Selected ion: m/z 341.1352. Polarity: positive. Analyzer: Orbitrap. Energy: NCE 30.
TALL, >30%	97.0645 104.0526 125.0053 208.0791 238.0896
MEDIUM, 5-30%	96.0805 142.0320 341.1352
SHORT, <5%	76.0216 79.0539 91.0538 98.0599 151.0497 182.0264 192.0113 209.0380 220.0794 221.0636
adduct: [M+H]+
formula: C16H24N2O2S2
smiles: Cc1csc(C(=O)NCC2(N3CCSCC3)CCOCC2)c1
